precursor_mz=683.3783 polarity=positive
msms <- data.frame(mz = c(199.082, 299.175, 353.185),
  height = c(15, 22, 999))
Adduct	[2M+Na]+
Neutral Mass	330.1943
Formula	C19H26N2O3
Precursor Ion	C38H52N4NaO6+
Groups	amide, lactam, methoxy, benzene ring, pyrrolidine
Smiles	COCCN1CC(C(=O)N2CCC(Cc3ccccc3)C2)CC1=O
Name	4-(3-benzylpyrrolidine-1-carbonyl)-1-(2-methoxyethyl)pyrrolidin-2-one
Instrument	Bruker timsTOF Pro 2
Collision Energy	60 eV
Ccs	248.8
